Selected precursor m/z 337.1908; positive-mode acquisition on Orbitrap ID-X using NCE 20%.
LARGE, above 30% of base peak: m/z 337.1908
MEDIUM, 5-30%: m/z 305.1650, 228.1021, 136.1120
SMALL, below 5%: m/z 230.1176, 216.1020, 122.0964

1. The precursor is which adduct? [M+H]+
2. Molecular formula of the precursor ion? C21H25N2O2+
3. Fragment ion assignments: 305.1650 C20H21N2O+, 228.1021 C14H14NO2+, 136.1120 C9H14N+
4. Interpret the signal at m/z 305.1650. C20H21N2O+
5. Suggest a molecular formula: C21H24N2O2
6. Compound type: Plumeran-type alkaloids
7. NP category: Alkaloids / Tryptophan alkaloids
8. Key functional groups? ester, methoxy, tertiary amine, aniline nitrogen, benzene ring, pyrrolidine
9. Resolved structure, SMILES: CCC12C=CCN3CCC4(C(=C(C(=O)OC)C1)Nc1ccccc14)C32
10. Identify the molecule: Tabersonine
